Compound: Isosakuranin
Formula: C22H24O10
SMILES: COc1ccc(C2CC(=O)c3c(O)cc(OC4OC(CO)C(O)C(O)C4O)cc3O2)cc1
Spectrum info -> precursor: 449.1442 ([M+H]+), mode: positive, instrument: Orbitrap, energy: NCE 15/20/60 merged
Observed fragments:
m/z (Th)  abundance
133.0645  0.03
153.0182  0.19
161.0598  0.09
171.0284  0.03
287.0921  1.00
287.1294  0.02
